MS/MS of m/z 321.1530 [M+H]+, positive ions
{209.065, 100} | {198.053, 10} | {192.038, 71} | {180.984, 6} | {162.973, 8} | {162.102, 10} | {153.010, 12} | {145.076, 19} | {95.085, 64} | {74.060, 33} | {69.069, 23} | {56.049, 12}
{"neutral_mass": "320.1460", "formula": "C13H19F3N4O2", "fragments": "209.065 C6H8F3N4O+; 192.038 C6H5F3N3O+; 95.085 C7H11+", "rdbe": "5", "smiles": "CC1(C)CC(NC(=O)Nc2ccn(CC(F)(F)F)n2)CCO1", "instrument": "Orbitrap ID-X", "collision_energy": "30% (normalized)"}
